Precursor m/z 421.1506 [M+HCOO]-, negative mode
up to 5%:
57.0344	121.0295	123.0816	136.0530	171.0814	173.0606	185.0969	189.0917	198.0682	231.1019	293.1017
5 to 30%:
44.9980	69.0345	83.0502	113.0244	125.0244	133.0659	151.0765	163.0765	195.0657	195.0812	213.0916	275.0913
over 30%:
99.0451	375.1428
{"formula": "C20H24O7", "precursor_ion": "C21H25O9-", "fragments": "375.1428 C20H23O7-; 275.0913 C15H15O5-; 213.0916 C14H13O2-; 195.0812 C14H11O-; 99.0451 C5H7O2-; 83.0502 C5H7O-; 69.0345 C4H5O-; 44.9980 CHO2-", "instrument": "Orbitrap ID-X, MSn scans merged into one pseudo-MS2", "collision_energy": "NCE 15/20/40/60 merged"}
